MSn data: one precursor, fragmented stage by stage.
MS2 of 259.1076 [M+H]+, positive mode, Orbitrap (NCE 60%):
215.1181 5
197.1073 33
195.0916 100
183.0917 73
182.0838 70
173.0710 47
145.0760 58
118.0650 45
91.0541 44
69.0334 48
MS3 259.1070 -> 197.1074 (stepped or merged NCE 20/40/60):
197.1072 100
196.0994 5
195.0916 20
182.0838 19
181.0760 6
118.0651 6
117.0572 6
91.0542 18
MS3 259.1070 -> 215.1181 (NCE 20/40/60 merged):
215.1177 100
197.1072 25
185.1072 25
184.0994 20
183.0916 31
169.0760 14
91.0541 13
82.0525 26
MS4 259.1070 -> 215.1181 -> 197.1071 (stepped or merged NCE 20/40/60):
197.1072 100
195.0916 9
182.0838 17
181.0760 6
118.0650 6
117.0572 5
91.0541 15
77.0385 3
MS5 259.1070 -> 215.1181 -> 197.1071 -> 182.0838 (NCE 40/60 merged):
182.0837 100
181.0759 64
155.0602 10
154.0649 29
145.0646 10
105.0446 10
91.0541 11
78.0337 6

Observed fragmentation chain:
C14H15N2O3+ -(CH2O3)-> C13H13N2+
C14H15N2O3+ -(CO2)-> C13H15N2O+ -(H2O)-> C13H13N2+ -(CH3)-> C12H10N2+
Q: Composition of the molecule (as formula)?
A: C14H14N2O3
Q: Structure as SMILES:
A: C1CC(C(=O)O)C(c2nccn2-c2ccccc2)O1
